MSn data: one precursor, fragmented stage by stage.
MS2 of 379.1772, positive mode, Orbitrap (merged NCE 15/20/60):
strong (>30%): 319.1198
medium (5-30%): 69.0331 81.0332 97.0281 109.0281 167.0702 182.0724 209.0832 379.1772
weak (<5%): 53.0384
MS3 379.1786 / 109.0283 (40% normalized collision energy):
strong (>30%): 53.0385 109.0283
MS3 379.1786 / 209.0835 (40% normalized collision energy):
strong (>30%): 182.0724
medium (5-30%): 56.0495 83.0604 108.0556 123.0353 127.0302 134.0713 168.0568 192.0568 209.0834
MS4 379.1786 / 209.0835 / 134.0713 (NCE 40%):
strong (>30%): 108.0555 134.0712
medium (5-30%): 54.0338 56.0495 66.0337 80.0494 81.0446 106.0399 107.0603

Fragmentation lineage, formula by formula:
C18H24FN4O4+, minus C12H19FN4O2 gives C6H5O2+
C18H24FN4O4+, minus C9H14O3 gives C9H10FN4O+, minus C2H2FNO gives C7H8N3+
ADDUCT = [M+H]+
FORMULA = C18H23FN4O4
SMILES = Cc1nc(N2CCN(C(=O)c3ccc(COC(C)C)o3)CC2)[nH]c(=O)c1F
NAME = 5-fluoro-6-methyl-2-(4-{5-[(propan-2-yloxy)methyl]furan-2-carbonyl}piperazin-1-yl)-3,4-dihydropyrimidin-4-one
